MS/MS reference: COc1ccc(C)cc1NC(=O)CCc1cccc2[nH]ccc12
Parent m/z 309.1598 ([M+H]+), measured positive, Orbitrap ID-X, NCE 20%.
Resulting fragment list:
<peaks>
x = 130.065 rel_int = 552 ion = C9H8N+
x = 138.091 rel_int = 999 ion = C8H12NO+
x = 144.081 rel_int = 25 ion = C10H10N+
x = 172.076 rel_int = 811 ion = C11H10NO+
x = 309.159 rel_int = 43 ion = C19H21N2O2+
</peaks>
